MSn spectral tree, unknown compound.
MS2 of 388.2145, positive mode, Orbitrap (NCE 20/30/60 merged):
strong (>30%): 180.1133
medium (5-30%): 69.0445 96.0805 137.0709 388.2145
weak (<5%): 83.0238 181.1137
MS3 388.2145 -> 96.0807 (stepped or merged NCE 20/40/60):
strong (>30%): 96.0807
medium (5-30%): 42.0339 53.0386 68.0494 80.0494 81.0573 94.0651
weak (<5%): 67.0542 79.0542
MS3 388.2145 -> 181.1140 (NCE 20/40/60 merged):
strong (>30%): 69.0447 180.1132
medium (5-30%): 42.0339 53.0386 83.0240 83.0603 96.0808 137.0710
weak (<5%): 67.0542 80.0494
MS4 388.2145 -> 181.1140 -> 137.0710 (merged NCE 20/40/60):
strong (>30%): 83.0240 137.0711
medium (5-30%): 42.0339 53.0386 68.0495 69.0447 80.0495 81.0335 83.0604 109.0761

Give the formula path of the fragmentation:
C20H27FN5O2+ -(C14H17FN4O2)-> C6H10N+
C20H27FN5O2+ -(C10H13N3O2)-> C10H14FN2+
1. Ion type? [M+H]+
2. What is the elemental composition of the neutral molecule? C20H26FN5O2
3. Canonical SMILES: Cc1noc(C2CCN(CC(=O)N3CCN(c4ccccc4F)CC3)CC2)n1
